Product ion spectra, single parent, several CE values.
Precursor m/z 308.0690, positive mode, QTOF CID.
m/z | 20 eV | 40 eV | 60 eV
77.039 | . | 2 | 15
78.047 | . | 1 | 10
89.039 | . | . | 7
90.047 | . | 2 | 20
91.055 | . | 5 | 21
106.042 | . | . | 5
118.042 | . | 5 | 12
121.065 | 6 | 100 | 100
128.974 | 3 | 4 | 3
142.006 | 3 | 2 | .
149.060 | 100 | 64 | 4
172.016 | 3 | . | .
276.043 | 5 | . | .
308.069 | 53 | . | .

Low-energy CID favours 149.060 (C9H9O2+), whereas high-energy CID favours 121.065 (C8H9O+).
Q: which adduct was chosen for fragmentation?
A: [M+H]+
Q: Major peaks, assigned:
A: 149.060 C9H9O2+; 121.065 C8H9O+; 91.055 C7H7+; 90.047 C7H6+; 78.047 C6H6+; 77.039 C6H5+
Q: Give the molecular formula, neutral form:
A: C15H14ClNO4
Q: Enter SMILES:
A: COC(=O)c1ccc(CN(C)C(=O)c2ccc(Cl)o2)cc1
